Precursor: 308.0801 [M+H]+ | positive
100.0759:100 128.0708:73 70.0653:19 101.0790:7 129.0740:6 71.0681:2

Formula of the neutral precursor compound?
C14H14ClN3O3
Precursor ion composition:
C14H15ClN3O3+
Predicted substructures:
carboxylic acid; tertiary amine; benzene ring; pyrrolidine; aryl chloride
Q: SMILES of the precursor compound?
O=C(O)C1CCCN1Cc1nc(-c2cccc(Cl)c2)no1
Instrument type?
Bruker timsTOF Pro 2
Energy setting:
40 eV
CCS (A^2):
174.5
